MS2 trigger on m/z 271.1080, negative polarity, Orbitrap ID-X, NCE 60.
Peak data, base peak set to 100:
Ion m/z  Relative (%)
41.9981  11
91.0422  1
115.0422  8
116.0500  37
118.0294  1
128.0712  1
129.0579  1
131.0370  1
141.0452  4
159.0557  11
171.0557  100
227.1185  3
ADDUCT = [M-H]-
FORMULA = C15H16N2O3
GROUPS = carboxylic acid, amide, benzene ring, indole, pyrrolidine
SMILES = O=C(O)CC1CCCN1C(=O)c1ccc2cc[nH]c2c1
